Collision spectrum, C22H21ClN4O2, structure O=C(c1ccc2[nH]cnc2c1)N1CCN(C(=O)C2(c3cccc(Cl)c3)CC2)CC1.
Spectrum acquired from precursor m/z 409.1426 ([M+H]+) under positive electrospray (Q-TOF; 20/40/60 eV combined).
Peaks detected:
90.034,3; 115.055,10; 116.062,13; 117.045,21; 145.040,100; 151.031,11;
409.143,14
